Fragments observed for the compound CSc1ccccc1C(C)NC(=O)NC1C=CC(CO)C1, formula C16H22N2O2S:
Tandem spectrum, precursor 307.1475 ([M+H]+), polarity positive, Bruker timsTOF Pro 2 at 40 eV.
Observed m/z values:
79.055:3 103.055:2 104.063:4 135.027:12 136.035:100 151.058:59
CCS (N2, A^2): 170.8
